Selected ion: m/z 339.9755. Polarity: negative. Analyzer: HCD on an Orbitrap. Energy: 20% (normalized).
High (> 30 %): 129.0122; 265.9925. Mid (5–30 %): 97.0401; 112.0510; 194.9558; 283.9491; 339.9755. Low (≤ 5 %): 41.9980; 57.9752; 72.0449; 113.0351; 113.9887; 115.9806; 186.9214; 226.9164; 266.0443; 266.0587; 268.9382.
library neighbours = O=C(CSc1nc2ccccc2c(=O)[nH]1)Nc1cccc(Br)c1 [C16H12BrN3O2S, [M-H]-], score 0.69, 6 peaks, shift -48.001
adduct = [M-H]-
neutral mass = 340.9834
formula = C12H12BrN3O2S
fragments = 283.9491 C9H7BrN3OS-, 129.0122 C4H5N2OS-, 97.0401 C4H5N2O-, 57.9752 CNS-, 41.9980 CNO-
smiles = CCc1nnc(SCC(=O)Nc2cccc(Br)c2)o1
